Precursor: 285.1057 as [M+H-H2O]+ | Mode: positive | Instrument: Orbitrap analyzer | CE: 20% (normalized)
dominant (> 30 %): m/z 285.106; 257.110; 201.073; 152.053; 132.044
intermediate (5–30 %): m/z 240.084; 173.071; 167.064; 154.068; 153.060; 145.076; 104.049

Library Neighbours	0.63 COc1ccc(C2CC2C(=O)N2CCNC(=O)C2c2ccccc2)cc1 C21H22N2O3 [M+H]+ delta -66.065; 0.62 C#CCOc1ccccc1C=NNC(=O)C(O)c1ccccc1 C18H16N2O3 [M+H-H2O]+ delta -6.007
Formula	C16H18N2O2S
Fragments	257.110 C15H17N2S+; 173.071 C10H9N2O+; 154.068 C8H12NS+; 152.053 C8H10NS+; 132.044 C8H6NO+
Smiles	CCc1ccc(C(C)=NNC(=O)C(O)c2ccccc2)s1
